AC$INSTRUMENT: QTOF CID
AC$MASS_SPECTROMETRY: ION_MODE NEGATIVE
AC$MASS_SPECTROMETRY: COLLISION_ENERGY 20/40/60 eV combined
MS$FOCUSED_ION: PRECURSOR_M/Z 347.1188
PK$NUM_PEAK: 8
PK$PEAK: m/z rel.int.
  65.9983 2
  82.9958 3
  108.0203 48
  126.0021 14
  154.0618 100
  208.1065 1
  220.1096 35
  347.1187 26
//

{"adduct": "[M-H]-", "neutral_mass": "348.1256", "precursor_ion": "C16H19N4O3S-", "fragments": "220.1096 C11H14N3O2-, 154.0618 C6H8N3O2-, 126.0021 C5H4NOS-, 108.0203 C4H2N3O-", "formula": "C16H20N4O3S", "rdbe": "9", "groups": "ester, amide, piperidine, thiophene, pyrazole", "smiles": "CCOC(=O)c1c[nH]n(C2CCN(C(=O)c3cccs3)CC2)c1=N"}
